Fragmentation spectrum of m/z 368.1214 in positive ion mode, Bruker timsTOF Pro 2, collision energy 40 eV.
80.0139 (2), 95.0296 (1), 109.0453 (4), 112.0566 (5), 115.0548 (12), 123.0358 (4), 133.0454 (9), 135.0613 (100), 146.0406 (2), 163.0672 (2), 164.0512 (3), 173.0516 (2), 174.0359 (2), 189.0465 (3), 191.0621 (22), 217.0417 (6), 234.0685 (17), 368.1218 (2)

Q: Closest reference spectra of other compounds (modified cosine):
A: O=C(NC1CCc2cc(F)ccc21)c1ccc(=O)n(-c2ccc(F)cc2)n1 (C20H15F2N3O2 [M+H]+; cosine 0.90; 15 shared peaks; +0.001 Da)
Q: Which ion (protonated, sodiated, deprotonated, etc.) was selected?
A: [M+H]+
Q: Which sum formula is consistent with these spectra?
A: C20H15F2N3O2
Q: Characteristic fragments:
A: 109.0453 = fluorobenzyl
Q: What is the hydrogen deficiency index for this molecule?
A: 14
Q: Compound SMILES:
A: O=C(NC1CCc2ccc(F)cc21)c1ccc(=O)n(-c2ccccc2F)n1
